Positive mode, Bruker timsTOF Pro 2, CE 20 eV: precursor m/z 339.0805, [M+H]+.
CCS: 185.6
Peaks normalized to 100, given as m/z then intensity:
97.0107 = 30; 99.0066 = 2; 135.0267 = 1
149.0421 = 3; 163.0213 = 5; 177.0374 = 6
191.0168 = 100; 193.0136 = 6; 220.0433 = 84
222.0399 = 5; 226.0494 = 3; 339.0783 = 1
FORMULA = C18H14N2O3S
SMILES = c1cscc1CNC(=O)c1occc1COc1cccc(C#N)c1
NAME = 3-[(3-cyanophenoxy)methyl]-N-[(thiophen-3-yl)methyl]furan-2-carboxamide
